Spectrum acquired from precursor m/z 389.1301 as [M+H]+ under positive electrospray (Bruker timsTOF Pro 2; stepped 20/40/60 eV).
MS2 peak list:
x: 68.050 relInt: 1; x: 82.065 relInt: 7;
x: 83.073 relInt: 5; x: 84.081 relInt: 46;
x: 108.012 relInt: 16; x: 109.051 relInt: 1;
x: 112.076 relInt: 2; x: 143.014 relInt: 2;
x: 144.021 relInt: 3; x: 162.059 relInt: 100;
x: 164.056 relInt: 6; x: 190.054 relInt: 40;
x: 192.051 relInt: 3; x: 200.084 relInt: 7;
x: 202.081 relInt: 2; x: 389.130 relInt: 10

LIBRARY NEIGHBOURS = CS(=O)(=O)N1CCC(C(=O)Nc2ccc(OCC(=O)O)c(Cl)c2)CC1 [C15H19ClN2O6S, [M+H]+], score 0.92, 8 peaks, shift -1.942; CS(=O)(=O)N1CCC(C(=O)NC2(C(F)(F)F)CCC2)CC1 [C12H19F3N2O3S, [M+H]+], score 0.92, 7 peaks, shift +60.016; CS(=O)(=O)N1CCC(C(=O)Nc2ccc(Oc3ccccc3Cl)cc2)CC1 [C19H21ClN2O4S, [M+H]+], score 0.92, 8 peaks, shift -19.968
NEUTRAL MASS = 388.1224
FORMULA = C17H25ClN2O4S
FRAGMENTS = 190.054 C7H12NO3S+; 162.059 C6H12NO2S+; 84.081 C5H10N+
SMILES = CC(C)COc1ccc(NC(=O)C2CCN(S(C)(=O)=O)CC2)cc1Cl
NAME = N-[3-chloro-4-(2-methylpropoxy)phenyl]-1-methanesulfonylpiperidine-4-carboxamide
